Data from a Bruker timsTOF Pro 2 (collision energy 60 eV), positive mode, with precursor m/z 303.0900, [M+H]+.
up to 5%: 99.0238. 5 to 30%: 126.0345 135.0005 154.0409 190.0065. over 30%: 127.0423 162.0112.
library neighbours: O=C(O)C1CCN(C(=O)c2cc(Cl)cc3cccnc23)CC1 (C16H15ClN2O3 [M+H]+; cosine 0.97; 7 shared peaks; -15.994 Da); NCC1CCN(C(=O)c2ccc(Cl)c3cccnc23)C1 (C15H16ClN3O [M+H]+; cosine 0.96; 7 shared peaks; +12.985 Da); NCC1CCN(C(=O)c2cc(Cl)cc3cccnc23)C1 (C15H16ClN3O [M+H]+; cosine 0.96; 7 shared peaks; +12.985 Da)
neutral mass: 302.0822
formula: C16H15ClN2O2
precursor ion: C16H16ClN2O2+
rdbe: 10
smiles: O=C(c1cc(Cl)cc2cccnc12)N1CC2C(CO)C2C1
